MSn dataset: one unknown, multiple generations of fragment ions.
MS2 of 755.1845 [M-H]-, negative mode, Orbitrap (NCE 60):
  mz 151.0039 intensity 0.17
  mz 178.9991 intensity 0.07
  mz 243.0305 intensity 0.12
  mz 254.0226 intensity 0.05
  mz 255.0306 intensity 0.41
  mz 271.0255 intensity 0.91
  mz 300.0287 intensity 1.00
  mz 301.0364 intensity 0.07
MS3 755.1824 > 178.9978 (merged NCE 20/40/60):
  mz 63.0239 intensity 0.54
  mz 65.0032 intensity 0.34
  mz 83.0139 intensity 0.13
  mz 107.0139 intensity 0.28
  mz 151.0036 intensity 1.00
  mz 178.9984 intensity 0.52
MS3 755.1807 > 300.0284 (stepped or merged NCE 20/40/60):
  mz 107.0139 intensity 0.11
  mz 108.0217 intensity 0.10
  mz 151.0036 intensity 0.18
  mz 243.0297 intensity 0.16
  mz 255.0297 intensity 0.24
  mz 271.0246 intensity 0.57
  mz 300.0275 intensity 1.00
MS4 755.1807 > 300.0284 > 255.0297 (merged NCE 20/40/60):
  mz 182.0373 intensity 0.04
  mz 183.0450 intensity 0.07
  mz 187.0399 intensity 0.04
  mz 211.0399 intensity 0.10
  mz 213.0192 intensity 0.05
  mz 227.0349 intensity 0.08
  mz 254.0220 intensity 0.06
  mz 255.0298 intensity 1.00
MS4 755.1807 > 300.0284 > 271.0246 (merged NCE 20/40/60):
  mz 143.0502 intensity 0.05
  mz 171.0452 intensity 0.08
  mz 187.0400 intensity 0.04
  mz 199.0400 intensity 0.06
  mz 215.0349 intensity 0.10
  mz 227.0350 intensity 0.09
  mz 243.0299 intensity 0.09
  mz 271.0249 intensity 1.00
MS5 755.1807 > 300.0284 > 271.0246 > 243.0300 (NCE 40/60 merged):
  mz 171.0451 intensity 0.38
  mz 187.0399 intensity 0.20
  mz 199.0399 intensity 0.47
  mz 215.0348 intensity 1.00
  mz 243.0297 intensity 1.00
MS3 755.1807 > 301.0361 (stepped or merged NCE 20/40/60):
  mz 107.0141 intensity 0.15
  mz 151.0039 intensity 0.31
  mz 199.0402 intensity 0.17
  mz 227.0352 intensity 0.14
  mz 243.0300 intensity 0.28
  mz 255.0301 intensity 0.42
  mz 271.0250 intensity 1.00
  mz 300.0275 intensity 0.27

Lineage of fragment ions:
C36H35O18- -(C21H27O11)-> C15H8O7- -(CHO2)-> C14H7O5-
C36H35O18- -(C21H27O11)-> C15H8O7- -(CHO)-> C14H7O6- -(CO)-> C13H7O5-
C36H35O18- -(C21H26O11)-> C15H9O7-
Q: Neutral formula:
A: C36H36O18
Q: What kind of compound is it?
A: Phenylpropanoids and polyketides / Flavonoids
Q: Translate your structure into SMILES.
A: CC1OC(Oc2c(-c3ccc(O)c(O)c3)oc3cc(O)cc(O)c3c2=O)C(OC2OC(COC(=O)C=Cc3ccc(O)cc3)C(O)C(O)C2O)C(O)C1O
Q: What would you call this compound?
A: Quercetin 3-O-[2''-O-(6'''-O-p-coumaroyl)-b-D-glucopyranosyl]-a-L-rhamnopyranoside
Q: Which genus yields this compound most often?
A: Ginkgo
